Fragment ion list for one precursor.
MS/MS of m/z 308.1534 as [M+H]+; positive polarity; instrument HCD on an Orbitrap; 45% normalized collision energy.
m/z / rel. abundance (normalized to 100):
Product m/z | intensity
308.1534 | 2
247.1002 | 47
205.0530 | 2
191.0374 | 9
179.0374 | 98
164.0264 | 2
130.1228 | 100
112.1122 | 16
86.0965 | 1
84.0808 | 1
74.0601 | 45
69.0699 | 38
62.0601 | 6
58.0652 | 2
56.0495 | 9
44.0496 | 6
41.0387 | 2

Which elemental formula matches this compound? C16H22ClN3O
Elucidated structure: CC(CCCNCCO)Nc1ccnc2cc(Cl)ccc12
Compound: Cletoquine
